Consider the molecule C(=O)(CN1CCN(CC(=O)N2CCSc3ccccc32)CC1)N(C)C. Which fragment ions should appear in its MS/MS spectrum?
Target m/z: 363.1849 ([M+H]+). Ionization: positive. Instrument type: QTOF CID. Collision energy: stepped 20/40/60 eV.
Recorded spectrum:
<mz>82.066 83.061 97.077 98.085 111.093 139.087 162.038 164.054 184.145 190.033 290.133 363.186</mz>
<rel_int>6 8 13 52 63 5 5 8 40 23 16 100</rel_int>
CCS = 189.3
